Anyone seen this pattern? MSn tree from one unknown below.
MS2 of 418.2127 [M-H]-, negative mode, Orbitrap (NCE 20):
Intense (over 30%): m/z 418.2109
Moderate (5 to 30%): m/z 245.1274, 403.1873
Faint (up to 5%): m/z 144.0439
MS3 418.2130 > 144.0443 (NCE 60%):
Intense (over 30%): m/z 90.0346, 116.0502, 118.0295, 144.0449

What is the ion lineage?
C25H28N3O3- -(C16H22N2O2)-> C9H6NO-
FORMULA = C25H29N3O3
CLASS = Carboxylic acids and derivatives
NAME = EiM08-27871
SMILES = COc1ccc2[nH]cc(CCNC(=O)C(CC(C)C)N3Cc4ccccc4C3=O)c2c1
